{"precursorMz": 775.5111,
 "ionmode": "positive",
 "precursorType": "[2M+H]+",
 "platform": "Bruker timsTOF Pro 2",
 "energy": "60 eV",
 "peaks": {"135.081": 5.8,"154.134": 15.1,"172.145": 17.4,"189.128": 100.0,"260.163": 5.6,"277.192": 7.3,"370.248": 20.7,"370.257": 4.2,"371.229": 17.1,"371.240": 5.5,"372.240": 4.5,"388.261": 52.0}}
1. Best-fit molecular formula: C22H33N3O3
2. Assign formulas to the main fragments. 388.261 C22H34N3O3+; 370.248 C22H32N3O2+; 260.163 C16H22NO2+; 189.128 C13H17O+; 172.145 C8H18N3O+; 154.134 C8H16N3+; 135.081 C9H11O+
3. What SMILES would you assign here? COc1cc(C2(C(=O)N3CCCC(C(=O)NCCN)C3)CCCC2)ccc1C
4. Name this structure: N-(2-aminoethyl)-1-[1-(3-methoxy-4-methylphenyl)cyclopentanecarbonyl]piperidine-3-carboxamide
